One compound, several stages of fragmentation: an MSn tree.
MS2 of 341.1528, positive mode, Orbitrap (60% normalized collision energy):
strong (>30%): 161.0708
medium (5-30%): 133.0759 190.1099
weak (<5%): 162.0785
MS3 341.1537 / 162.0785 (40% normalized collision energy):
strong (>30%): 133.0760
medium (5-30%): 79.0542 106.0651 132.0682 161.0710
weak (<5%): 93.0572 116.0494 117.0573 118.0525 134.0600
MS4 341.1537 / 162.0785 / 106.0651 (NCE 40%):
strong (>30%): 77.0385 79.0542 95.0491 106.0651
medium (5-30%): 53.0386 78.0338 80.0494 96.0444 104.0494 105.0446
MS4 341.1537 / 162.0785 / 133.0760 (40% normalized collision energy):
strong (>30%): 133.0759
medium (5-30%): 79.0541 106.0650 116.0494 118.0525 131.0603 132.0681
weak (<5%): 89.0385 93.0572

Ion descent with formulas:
C16H25N2O4S+, minus C7H15O3S gives C9H10N2O+, minus C2H2NO gives C7H8N+
C16H25N2O4S+, minus C7H15O3S gives C9H10N2O+, minus CHO gives C8H9N2+
- PRECURSOR_TYPE: [M+H]+
- Chemical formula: C16H24N2O4S
- Structure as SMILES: CCN1C(=O)CCc2cc(NS(=O)(=O)CCOC(C)C)ccc21
